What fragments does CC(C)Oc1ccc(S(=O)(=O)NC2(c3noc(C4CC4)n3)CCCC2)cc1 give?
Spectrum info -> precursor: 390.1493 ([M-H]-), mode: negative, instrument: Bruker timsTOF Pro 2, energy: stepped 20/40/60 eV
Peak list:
strong (>30%): 267.1386 323.1405 390.1508
medium (5-30%): 90.0345 161.0727 161.1085 212.0848 267.1311 279.1440 323.1322
